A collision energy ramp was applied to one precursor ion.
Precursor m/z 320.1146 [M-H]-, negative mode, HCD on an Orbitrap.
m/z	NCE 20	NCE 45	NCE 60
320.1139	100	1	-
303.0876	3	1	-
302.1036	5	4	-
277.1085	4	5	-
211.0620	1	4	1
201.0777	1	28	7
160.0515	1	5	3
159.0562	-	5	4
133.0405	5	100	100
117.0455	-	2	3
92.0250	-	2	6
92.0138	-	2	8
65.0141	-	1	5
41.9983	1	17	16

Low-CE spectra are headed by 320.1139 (C17H14N5O2-); high-CE spectra are headed by 133.0405 (C7H5N2O-).
- Which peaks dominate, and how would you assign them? 201.0777 C10H9N4O-, 133.0405 C7H5N2O-, 41.9983 CNO-
- Elemental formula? C17H15N5O2
- Identify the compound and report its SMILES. NC(=O)c1ccccc1Nc1ccnc(Nc2cccc(O)c2)n1
